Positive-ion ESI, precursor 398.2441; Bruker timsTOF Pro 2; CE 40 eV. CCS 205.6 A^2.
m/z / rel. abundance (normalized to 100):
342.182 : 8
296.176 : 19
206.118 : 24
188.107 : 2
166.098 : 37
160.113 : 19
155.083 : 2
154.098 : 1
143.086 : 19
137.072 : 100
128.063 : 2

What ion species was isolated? [M+H]+
State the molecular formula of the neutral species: C23H31N3O3
IHD? 10
Functional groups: carboxylic acid; amide; benzene ring; piperidine; pyrazole
Report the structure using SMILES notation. CC(C)c1cc(C(=O)N2CCC(C(=O)O)(c3ccccc3)CC2)nn1C(C)(C)C
